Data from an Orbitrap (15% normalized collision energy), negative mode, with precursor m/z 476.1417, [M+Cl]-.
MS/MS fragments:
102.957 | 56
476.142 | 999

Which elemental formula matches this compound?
C23H27N3O4S
